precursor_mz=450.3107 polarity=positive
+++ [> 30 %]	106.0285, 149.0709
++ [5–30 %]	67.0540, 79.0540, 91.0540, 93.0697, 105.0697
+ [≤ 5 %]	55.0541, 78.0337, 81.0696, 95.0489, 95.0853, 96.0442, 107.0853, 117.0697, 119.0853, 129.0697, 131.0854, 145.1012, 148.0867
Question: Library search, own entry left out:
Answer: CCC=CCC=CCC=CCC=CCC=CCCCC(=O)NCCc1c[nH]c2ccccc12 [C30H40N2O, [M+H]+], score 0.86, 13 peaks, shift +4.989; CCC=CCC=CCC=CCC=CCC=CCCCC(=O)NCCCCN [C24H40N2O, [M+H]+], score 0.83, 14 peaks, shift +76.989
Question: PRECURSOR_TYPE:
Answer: [M+H]+
Question: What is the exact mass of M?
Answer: 449.3042
Question: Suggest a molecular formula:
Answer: C28H39N3O2
Question: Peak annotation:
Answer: 149.0709 C8H9N2O+, 106.0285 C6H4NO+, 91.0540 C7H7+, 79.0540 C6H7+, 67.0540 C5H7+
Question: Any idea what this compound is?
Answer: Nicodicosapent
Question: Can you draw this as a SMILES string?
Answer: CCC=CCC=CCC=CCC=CCC=CCCCC(=O)NCCNC(=O)c1cccnc1
Question: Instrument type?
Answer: Orbitrap ID-X
Question: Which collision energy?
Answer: NCE 60%
